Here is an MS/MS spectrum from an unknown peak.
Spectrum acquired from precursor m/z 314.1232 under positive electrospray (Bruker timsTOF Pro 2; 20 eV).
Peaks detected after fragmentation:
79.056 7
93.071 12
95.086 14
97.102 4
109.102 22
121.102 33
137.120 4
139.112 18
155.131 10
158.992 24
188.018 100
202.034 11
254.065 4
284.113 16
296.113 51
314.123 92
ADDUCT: [M+H]+
FRAGMENTS: 296.113 C15H19FNO2S+, 284.113 C14H19FNO2S+, 202.034 C8H9FNO2S+, 188.018 C7H7FNO2S+, 158.992 C6H4FO2S+, 139.112 C9H15O+, 109.102 C8H13+, 95.086 C7H11+
NEUTRAL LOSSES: H2O (water) to 296.113; CH2O (formaldehyde) to 284.113
FORMULA: C15H20FNO3S
RDBE: 6
SMILES: O=S(=O)(c1cccc(F)c1)N1CCC(C2CCCO2)CC1
